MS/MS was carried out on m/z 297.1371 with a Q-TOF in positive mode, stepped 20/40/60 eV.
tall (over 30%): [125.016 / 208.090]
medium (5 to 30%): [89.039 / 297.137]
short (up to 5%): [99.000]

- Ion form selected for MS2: [M+H]+
- Which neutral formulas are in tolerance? C11H22FN2O4P (-1.0 ppm), C15H21ClN2O2 (+2.3 ppm), C10H21FN4O3S (-6.8 ppm); 29 CHNOPSFCl formulas within 10 ppm
- Which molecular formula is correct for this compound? C15H21ClN2O2
- Write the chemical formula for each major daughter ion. 208.090 C12H15ClN+; 125.016 C7H6Cl+; 89.039 C7H5+
- Diagnostic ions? 125.016 = chlorobenzyl
- Rings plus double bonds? 6
- Resolved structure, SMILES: CN(CC(=O)O)C1CCN(Cc2ccccc2Cl)CC1
